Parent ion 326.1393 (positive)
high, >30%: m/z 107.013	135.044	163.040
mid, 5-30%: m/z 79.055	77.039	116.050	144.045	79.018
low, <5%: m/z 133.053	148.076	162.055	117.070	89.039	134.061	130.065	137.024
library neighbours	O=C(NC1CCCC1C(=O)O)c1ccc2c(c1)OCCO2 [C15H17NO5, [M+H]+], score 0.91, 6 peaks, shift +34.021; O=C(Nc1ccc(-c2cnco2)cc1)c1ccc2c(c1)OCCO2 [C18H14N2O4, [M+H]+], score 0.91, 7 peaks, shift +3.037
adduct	[M+H]+
formula	C19H19NO4
smiles	CC1CCN(C(=O)c2ccc3c(c2)OCCO3)c2c(O)cccc21
instrument	Bruker timsTOF Pro 2
collision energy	60 eV
ccs	173.9
